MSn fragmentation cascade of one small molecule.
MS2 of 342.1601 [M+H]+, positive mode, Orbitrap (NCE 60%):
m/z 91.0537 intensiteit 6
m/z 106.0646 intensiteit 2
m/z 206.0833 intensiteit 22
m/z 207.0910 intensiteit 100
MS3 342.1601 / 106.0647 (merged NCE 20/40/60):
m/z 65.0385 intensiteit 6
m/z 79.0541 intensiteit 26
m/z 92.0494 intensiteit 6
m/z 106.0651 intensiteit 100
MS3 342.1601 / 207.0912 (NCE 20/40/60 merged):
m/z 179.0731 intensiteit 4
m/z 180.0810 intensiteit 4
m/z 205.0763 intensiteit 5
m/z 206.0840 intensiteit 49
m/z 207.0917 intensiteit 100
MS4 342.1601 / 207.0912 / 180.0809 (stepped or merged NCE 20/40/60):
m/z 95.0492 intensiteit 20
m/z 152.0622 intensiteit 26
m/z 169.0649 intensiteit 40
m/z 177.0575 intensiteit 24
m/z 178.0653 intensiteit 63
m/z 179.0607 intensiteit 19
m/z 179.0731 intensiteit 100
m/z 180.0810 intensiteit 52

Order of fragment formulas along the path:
C22H20N3O+, minus C15H12N2O gives C7H8N+
C22H20N3O+, minus C8H9NO gives C14H11N2+, minus CHN gives C13H10N+
formula: C22H19N3O
smiles: O=C(Cc1ccccc1)NC(c1ccccc1)c1nc2ccccc2[nH]1
